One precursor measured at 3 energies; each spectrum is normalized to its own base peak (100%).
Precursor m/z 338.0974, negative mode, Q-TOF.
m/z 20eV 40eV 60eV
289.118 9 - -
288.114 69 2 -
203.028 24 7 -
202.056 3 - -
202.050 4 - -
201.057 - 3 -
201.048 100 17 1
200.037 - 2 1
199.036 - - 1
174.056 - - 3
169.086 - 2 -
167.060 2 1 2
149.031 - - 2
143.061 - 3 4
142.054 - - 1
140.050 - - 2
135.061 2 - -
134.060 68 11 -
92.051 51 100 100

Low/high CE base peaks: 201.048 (C11H9N2S-) / 92.051 (C6H6N-).
Anyone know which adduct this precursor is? [M-H]-
Can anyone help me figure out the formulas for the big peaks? 203.028 C10H7N2OS-; 201.048 C11H9N2S-; 134.060 C8H8NO-; 92.051 C6H6N-
Elemental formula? C18H17N3O2S
Suggested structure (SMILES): O=C(CS(=O)Cc1ccc(-n2cccn2)cc1)Nc1ccccc1
